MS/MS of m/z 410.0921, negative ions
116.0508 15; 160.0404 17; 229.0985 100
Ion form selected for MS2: [M-H]-
Molecule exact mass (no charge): 411.0986
Formula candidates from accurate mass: C14H23ClF4NO4P (+1.1 ppm), C21H18ClN3O4 (+1.9 ppm), C13H23Cl2N7O2S (-4.2 ppm); 200 CHNOPSFCl formulas within 10 ppm
Formula: C21H18ClN3O4
Determine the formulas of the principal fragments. 160.0404 C9H6NO2-, 116.0508 C8H6N-
Identify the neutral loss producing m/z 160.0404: C12H11ClN2O2
SMILES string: C1COCCN1C(=O)c1cccc(NC(=O)c2cc(-c3cccc(Cl)c3)no2)c1
Name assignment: 3-(3-chlorophenyl)-N-[3-(morpholine-4-carbonyl)phenyl]-1,2-oxazole-5-carboxamide
MS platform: Bruker timsTOF Pro 2
Which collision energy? 40 eV
CCS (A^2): 207.2
